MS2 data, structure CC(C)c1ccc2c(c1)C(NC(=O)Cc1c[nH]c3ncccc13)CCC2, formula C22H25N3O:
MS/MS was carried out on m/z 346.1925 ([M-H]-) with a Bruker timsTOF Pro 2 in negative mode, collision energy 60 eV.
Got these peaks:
strong (>30%): 129.0464 131.0609
medium (5-30%): 117.0459
